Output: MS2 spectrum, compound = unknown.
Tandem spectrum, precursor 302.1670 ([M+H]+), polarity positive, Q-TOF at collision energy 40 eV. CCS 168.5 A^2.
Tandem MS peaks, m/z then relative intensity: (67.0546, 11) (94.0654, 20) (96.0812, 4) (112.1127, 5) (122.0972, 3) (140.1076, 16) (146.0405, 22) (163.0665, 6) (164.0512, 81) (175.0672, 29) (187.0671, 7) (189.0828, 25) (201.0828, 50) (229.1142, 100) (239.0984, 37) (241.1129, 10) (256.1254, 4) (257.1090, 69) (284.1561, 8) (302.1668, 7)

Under [M+H]+, neutral M equals 302.1670 - 1.0073 = 301.1597 Da.
Tolerance 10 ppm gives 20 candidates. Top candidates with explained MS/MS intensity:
C17H20FN3O +2.3 ppm, 90%
C7H18F3N9O +3.6 ppm, 79%
C9H24FN5O3S +4.4 ppm, 68%
C12H23N5O2S +8.2 ppm, 64%
Fragment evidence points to C17H20FN3O; deviation +2.3 ppm, 9 rings plus double bonds.
Fragment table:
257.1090 C15H14FN2O+, loss of dimethylamine or ethylamine (C2H7N)
239.0984 C15H12FN2+, loss of C2H9NO
229.1142 C14H14FN2+, loss of C3H7NO
201.0828 C12H10FN2+, loss of C5H11NO
175.0672 C10H8FN2+, loss of C7H13NO
We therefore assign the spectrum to CCNC(=O)C1CCCN(c2ccc3ccc(F)cc3n2)C1, a compound of formula C17H20FN3O.
